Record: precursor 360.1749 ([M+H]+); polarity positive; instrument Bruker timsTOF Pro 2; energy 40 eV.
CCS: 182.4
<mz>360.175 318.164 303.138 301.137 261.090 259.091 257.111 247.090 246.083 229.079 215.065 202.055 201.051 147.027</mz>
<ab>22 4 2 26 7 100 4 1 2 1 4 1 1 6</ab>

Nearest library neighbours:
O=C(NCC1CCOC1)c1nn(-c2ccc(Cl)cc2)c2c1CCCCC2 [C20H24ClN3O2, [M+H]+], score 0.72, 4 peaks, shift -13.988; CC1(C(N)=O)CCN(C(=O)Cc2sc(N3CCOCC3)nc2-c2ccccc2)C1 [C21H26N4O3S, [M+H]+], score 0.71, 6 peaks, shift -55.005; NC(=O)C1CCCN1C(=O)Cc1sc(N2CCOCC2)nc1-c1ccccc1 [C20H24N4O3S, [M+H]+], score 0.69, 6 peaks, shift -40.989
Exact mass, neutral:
359.1667
Formulas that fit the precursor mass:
C19H25N3O2S (+2.4 ppm), C16H29ClF3NS (+4.1 ppm), C14H31FNO4PS (-5.3 ppm), C16H29N3O2S2 (-6.9 ppm), C19H22FN3O3 (+8.6 ppm); 64 CHNOPSFCl formulas within 10 ppm
What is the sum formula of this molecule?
C19H25N3O2S
Identify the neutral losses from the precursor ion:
C2H2O (ketene) to 318.164
What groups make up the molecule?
amide, benzene ring, morpholine, thiazole
Putative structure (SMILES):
CC(=O)NC(C)CCc1ccc(-c2csc(N3CCOCC3)n2)cc1
